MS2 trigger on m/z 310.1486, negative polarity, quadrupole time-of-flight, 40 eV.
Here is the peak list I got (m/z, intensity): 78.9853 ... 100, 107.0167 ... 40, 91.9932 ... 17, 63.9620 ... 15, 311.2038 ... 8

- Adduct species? [M-H]-
- What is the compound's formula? C16H25NO3S
- 2D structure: CCc1ccc(C(NC(=O)C(C)S(C)(=O)=O)C(C)C)cc1
- Name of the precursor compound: N-[1-(4-ethylphenyl)-2-methylpropyl]-2-methanesulfonylpropanamide
